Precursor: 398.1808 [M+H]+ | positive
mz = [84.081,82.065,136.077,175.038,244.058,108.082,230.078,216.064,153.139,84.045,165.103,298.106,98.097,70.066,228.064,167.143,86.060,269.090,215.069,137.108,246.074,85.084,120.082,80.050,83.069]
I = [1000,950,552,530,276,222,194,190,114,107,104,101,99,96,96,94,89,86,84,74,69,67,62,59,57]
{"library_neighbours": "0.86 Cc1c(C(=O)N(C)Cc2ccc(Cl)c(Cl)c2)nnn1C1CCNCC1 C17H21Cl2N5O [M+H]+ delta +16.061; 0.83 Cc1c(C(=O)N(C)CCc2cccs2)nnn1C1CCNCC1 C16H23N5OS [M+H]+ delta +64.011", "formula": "C18H22F3N5O2", "precursor_ion": "C18H23F3N5O2+", "fragments": "175.038 C8H6F3O+, 84.081 C5H10N+, 82.065 C5H8N+", "groups": "amide; secondary amine; benzene ring; piperidine; trifluoromethyl", "smiles": "Cc1c(C(=O)N(C)Cc2cccc(OC(F)(F)F)c2)nnn1C1CCNCC1", "name": "N,5-dimethyl-1-(piperidin-4-yl)-N-{[3-(trifluoromethoxy)phenyl]methyl}-1H-1,2,3-triazole-4-carboxamide", "instrument": "Bruker timsTOF Pro 2", "collision_energy": "40 eV", "ccs": "188.3"}
